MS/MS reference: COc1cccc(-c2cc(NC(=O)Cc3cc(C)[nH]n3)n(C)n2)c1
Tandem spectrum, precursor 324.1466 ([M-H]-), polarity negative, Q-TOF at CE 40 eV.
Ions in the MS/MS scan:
mass  norm. int.
93.046  10
95.062  100
121.041  23
186.069  7
187.075  18
200.082  3
202.099  13
214.063  35
324.148  2
